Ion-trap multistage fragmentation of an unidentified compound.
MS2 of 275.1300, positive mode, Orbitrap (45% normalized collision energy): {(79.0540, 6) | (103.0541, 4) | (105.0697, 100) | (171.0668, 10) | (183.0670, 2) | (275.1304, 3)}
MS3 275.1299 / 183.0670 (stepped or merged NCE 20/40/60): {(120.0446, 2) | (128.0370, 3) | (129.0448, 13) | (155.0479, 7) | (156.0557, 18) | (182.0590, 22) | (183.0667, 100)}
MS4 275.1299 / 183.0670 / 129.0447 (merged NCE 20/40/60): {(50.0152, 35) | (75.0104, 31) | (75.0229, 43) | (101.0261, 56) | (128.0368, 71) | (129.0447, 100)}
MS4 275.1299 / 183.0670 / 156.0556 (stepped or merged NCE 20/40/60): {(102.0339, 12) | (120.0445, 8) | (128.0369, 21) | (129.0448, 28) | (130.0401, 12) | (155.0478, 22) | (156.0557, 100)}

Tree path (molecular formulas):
C17H15N4+, minus C7H8 gives C10H7N4+, minus C2H2N2 gives C8H5N2+
C17H15N4+, minus C7H8 gives C10H7N4+, minus CHN gives C9H6N3+
1. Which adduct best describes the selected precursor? [M+H]+
2. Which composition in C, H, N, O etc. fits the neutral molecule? C17H14N4
3. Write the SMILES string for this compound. N#Cc1ccc2ncnc(NCCc3ccccc3)c2c1
4. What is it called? Senexin A
